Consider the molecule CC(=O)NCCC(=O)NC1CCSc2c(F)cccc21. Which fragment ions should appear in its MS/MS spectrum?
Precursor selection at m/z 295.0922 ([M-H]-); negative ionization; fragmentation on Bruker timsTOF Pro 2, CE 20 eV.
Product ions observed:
m/z: 295.0932 267.0615 253.0828 236.0560 225.0514 224.0552 208.0245 196.0239 182.0448 154.0135 129.0665
Rel. Int.: 88 100 25 8 6 11 3 6 67 47 3
CCS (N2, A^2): 168.1
